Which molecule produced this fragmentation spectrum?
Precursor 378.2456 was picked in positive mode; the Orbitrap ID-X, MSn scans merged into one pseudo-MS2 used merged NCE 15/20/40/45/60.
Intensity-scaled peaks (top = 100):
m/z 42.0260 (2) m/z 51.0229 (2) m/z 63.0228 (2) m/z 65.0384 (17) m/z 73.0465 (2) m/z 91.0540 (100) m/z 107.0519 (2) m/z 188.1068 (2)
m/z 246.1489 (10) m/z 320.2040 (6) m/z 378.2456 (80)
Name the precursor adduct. [M+H]+. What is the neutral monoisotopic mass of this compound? 377.2386. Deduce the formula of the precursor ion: C21H36NO3Si+. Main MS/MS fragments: 246.1489 C15H20NO2+, 91.0540 C7H7+, 65.0384 C5H5+. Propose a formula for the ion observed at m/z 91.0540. C7H7+. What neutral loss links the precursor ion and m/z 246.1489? C6H16OSi. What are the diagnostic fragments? 91.0540 = benzyl/tropylium. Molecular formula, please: C21H35NO3Si. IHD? 6. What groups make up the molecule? tertiary amine; benzene ring; pyrrolidine. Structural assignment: CC1(C)OC2CN(Cc3ccccc3)C(CO[Si](C)(C)C(C)(C)C)C2O1.
